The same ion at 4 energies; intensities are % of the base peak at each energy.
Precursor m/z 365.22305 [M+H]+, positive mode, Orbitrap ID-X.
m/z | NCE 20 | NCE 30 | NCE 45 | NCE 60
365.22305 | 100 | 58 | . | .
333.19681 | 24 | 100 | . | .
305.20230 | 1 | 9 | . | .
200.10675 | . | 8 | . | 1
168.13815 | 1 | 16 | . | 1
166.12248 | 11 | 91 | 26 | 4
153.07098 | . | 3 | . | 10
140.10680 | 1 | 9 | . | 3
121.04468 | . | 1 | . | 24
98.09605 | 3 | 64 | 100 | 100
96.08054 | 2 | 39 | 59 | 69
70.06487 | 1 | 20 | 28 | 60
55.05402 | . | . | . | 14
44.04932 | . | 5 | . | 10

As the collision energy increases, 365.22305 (C20H30FN2O3+) gives way to 98.09605 (C6H12N+) as the dominant ion.
{"formula": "C20H29FN2O3", "smiles": "COC(C)(C(=O)NC1CCN(CC2CCOC2)CC1)c1ccccc1F", "name": "2-(2-fluorophenyl)-2-methoxy-N-{1-[(oxolan-3-yl)methyl]piperidin-4-yl}propanamide"}
